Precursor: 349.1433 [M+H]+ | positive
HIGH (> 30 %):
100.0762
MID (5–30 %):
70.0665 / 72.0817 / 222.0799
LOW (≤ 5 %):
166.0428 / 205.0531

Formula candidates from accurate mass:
C20H22F2OS (+0.2 ppm), C17H21ClN4O2 (+2.1 ppm), C15H17F5N4 (-3.8 ppm), C9H25ClN6O4S (+3.9 ppm), C18H16N6O2 (+7.3 ppm); 83 CHNOPSFCl formulas within 10 ppm
Q: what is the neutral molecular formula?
C17H21ClN4O2
Which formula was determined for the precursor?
C17H22ClN4O2+
Annotate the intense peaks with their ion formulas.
222.0799 C11H13ClN3+, 205.0531 C11H10ClN2+, 100.0762 C5H10NO+, 72.0817 C4H10N+, 70.0665 C4H8N+
Sum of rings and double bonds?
9
Proposed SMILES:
CCc1c(NC(=O)C2CN(C)CCO2)cnn1-c1cccc(Cl)c1
MS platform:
Bruker timsTOF Pro 2
CE:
40 eV
CCS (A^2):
199.7
